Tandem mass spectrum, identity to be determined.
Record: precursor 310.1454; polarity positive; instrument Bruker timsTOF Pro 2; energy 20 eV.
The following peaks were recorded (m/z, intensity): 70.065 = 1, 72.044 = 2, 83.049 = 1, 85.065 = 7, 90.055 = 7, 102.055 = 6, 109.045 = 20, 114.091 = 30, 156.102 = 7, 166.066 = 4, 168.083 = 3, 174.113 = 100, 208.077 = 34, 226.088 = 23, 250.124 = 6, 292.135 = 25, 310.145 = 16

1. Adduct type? [M+H]+
2. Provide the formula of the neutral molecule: C16H20FNO4
3. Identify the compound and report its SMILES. O1CCC(N(CCC(=O)O)C(=O)Cc2ccc(F)cc2)CC1
